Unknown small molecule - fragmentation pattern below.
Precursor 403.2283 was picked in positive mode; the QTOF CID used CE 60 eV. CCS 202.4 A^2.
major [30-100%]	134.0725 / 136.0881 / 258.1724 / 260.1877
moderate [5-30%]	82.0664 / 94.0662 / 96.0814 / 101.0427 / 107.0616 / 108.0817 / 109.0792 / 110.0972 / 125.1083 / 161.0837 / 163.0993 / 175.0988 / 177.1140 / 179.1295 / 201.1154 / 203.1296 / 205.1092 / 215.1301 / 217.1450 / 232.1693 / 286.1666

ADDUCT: [M+H]+
NEUTRAL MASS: 402.2202
PRECURSOR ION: C20H31N6OS+
FRAGMENTS: 260.1877 C14H22N5+, 258.1724 C14H20N5+, 177.1140 C9H13N4+, 161.0837 C8H9N4+, 136.0881 C7H10N3+, 134.0725 C7H8N3+, 108.0817 C7H10N+, 101.0427 C5H9S+
FORMULA: C20H30N6OS
RDBE: 9
GROUPS: tertiary amine, aniline nitrogen, urea, thioether, pyrrolidine
SMILES: CN1CC2CN(c3cc4c(nn3)CCN(C(=O)NCC3CCCS3)C4)CC2C1
